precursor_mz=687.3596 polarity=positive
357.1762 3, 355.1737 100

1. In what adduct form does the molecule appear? [2M+Na]+
2. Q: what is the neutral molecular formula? C17H24N4O3
3. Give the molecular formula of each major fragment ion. 355.1737 C17H24N4NaO3+
4. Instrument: Bruker timsTOF Pro 2
5. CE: 40 eV
6. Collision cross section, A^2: 264.4
